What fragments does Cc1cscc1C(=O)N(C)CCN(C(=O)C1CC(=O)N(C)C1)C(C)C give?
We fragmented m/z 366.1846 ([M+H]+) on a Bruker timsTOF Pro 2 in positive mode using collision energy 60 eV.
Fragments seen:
125.006 : 1.00, 97.011 : 0.21, 182.064 : 0.17, 126.055 : 0.14, 98.060 : 0.13, 127.002 : 0.05, 140.108 : 0.05, 139.087 : 0.02
CCS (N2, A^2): 174.8
